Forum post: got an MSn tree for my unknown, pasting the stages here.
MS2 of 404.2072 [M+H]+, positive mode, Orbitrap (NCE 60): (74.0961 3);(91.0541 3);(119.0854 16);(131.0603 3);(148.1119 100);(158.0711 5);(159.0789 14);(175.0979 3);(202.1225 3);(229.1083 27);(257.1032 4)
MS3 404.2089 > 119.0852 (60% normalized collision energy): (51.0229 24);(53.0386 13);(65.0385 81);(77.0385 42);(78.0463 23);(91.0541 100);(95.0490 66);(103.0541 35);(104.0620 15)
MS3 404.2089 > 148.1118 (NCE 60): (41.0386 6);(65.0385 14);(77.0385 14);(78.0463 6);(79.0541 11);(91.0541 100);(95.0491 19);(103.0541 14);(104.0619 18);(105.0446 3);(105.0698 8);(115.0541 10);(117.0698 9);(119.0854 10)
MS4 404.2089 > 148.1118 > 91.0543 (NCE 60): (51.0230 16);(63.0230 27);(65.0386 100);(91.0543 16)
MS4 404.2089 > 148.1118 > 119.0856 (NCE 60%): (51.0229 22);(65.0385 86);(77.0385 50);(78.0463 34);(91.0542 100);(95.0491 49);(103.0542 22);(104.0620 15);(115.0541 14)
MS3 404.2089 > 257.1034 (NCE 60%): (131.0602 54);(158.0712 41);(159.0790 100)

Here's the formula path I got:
C23H26N5O2+ -(C14H15N5O2)-> C9H11+
C23H26N5O2+ -(C13H12N4O2)-> C10H14N+ -(C3H7N)-> C7H7+
C23H26N5O2+ -(C13H12N4O2)-> C10H14N+ -(CH3N)-> C9H11+
C23H26N5O2+ -(C10H13N)-> C13H13N4O2+
FORMULA: C23H25N5O2
SMILES: Cc1cc(C)c(N2CC(C(=O)NCc3ccnc(-n4ccnc4)c3)CC2=O)c(C)c1
